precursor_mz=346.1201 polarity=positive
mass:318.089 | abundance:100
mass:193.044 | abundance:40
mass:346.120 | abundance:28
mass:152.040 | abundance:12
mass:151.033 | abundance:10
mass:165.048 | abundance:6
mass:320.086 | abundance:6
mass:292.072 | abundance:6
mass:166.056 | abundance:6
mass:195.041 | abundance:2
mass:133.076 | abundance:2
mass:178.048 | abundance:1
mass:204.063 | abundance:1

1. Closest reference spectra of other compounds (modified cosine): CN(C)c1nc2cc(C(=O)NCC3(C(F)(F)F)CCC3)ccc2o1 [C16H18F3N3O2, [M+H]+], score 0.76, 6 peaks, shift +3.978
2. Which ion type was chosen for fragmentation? [M+H]+
3. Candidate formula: C15H18F3N3OS
4. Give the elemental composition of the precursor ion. C15H19F3N3OS+
5. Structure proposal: Cc1cn2c(CCC(=O)N(CC(F)(F)F)C3CCC3)csc2n1
6. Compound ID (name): N-cyclobutyl-3-{6-methylimidazo[2,1-b][1,3]thiazol-3-yl}-N-(2,2,2-trifluoroethyl)propanamide
7. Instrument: Bruker timsTOF Pro 2
8. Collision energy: 40 eV
9. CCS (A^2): 172.0
